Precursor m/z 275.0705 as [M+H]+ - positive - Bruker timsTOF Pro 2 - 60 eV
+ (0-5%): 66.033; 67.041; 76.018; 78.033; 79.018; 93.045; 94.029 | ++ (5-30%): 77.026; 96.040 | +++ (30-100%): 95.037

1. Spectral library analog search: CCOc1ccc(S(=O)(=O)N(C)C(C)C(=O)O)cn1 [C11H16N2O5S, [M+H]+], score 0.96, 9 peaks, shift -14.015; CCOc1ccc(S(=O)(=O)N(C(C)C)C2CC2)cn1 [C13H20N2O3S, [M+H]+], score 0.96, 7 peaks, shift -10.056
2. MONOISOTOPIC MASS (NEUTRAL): 274.0623
3. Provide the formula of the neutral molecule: C10H14N2O5S
4. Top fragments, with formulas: 95.037 C5H5NO+; 77.026 C5H3N+; 76.018 C5H2N+
5. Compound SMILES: CCOc1ccc(S(=O)(=O)NC(C)C(=O)O)cn1
